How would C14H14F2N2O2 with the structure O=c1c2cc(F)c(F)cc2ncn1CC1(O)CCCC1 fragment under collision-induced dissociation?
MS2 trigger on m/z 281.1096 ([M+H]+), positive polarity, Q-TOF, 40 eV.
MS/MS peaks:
strong (>30%): 183.0372 [C8H5F2N2O+]
medium (5-30%): 156.0262 166.0117 [C8H2F2NO+]
weak (<5%): 81.0703 [C6H9+] 128.0312 140.0315 165.0266 [C8H3F2N2+]
